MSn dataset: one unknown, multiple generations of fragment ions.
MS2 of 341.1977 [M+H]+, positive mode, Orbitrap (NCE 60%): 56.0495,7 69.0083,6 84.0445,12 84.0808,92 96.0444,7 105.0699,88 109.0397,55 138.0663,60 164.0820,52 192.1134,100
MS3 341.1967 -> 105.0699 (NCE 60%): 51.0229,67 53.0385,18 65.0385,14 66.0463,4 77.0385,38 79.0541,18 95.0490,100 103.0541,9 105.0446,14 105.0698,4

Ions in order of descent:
C19H25N4O2+ -(C11H16N4O2)-> C8H9+
1. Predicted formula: C19H24N4O2
2. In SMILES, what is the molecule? Cc1ccc(CC(=O)NC2CCCN(c3nc(C)cc(=O)[nH]3)C2)cc1
